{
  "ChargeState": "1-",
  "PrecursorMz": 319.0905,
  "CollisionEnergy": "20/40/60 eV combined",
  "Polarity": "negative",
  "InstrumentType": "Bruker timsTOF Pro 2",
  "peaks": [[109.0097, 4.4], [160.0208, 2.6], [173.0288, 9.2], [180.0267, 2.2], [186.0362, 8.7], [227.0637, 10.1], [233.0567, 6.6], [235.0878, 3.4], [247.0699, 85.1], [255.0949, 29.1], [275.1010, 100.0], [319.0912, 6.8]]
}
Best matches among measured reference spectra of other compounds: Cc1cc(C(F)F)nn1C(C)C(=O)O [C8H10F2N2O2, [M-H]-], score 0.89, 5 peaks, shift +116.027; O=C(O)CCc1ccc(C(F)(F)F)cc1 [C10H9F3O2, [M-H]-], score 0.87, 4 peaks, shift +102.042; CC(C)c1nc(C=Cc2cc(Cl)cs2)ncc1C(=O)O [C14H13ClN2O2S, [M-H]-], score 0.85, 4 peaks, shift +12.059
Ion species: [M-H]-
neutral_monoisotopic_mass: 320.0972
Formula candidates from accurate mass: C16H14F2N2O3 (+1.6 ppm), C8H21FN4O4S2 (-3.3 ppm), C14H19F2O4P (-3.5 ppm); 71 CHNOPSFCl formulas within 10 ppm
What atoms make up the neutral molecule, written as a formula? C16H14F2N2O3
Main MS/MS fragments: 275.1010 C15H13F2N2O-, 247.0699 C13H9F2N2O-, 235.0878 C15H11N2O-, 109.0097 C6H2FO-
Which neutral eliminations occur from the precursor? CO2 (carbon dioxide) to 275.1010
SMILES: CC(C)c1nc(C=Cc2c(F)ccc(O)c2F)ncc1C(=O)O
